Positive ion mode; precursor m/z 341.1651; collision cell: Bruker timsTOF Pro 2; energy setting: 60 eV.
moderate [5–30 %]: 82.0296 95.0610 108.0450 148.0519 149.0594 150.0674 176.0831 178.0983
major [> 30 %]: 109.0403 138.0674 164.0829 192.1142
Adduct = [M+H]+
Candidate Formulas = C15H24N4O3S (+2.7 ppm), C15H24F4N2S (-5.3 ppm), C14H28O7S (+6.6 ppm); 46 CHNOPSFCl formulas within 10 ppm
Formula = C15H24N4O3S
Precursor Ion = C15H25N4O3S+
Smiles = COc1ccnc(N2CCCC(S(=O)(=O)NC3CCCC3)C2)n1
